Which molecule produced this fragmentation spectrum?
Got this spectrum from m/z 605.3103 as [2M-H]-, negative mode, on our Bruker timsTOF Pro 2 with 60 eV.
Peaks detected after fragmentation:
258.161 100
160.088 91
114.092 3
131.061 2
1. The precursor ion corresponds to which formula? C32H41N6O6-
2. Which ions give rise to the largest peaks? 258.161 C15H20N3O-; 160.088 C9H10N3-; 114.092 C6H12NO-
3. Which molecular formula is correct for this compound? C16H21N3O3
4. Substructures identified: carboxylic acid; amide; benzene ring; imidazole
5. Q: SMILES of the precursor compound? Cc1ccc2[nH]c(CNC(=O)C(C(=O)O)C(C)(C)C)nc2c1
